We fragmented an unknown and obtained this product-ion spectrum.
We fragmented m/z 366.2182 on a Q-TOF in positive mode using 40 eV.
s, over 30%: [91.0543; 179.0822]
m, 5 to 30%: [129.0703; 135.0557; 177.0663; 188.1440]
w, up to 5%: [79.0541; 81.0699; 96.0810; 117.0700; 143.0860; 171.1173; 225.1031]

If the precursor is [M+H-H2O]+, then M = 366.2182 + 17.0033 = 383.2215 Da.
10 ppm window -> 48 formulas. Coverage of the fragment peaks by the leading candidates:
C19H30FN3O4 -1.4 ppm, 99%
C22H29N3O3 +1.6 ppm, 100%
C16H30N7O2P +4.2 ppm, 66%
C15H26FN9O2 +5.6 ppm, 66%
C19H33N3O3S -7.2 ppm, 99%
Result: C22H29N3O3 explains the most MS/MS signal at +1.6 ppm, RDBE 10.
So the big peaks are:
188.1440 C13H18N+, loss of C9H10N2O2
179.0822 C9H11N2O2+, loss of C13H17N
177.0663 C9H9N2O2+, loss of C13H19N
171.1173 C13H15+, loss of C9H13N3O2
135.0557 C7H7N2O+, loss of C15H21NO
96.0810 C6H10N+, loss of C16H18N2O2
91.0543 C7H7+, loss of C15H21N3O2; benzyl/tropylium
81.0699 C6H9+, loss of C16H19N3O2
Explained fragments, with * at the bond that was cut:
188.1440 *N(Cc1ccccc1)CC1(*)CCCC1
179.0822 *C(=O)c1n[nH]c2c1CC(C)OC2C
177.0663 *C(=O)c1n[nH]c2c1CC(C)OC2C
91.0543 *Cc1ccccc1
These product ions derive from C1c2c(C(=O)N(Cc3ccccc3)CC3(O)CCCC3)n[nH]c2C(C)OC1C, molecular formula C22H29N3O3.
